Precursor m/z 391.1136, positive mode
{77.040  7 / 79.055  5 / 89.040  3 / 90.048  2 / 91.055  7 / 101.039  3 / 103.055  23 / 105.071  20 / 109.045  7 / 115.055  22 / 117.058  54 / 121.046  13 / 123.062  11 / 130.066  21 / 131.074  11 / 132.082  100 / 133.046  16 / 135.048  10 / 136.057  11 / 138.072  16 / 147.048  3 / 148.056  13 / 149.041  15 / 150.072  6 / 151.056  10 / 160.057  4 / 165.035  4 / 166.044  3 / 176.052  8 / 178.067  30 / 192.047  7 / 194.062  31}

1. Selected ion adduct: [M+H]+
2. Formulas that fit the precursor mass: C10H19F5N2O8 (+0.4 ppm), C21H23ClO3S (+1.7 ppm), C19H22N2O3S2 (-2.2 ppm), C19H19FN2O4S (+3.5 ppm), C12H28ClN4O2PS2 (-4.3 ppm); 173 CHNOPSFCl formulas within 10 ppm
3. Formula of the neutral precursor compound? C19H19FN2O4S
4. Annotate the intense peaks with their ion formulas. 194.062 C10H9FNO2+; 178.067 C10H9FNO+; 133.046 C9H6F+
5. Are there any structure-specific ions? 109.045 = fluorobenzyl
6. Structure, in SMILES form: c1c(F)cc2c(c1C(=O)O)CN(S(=O)(=O)N1CCc3ccccc3C1)CC2
7. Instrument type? Bruker timsTOF Pro 2
8. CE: 60 eV
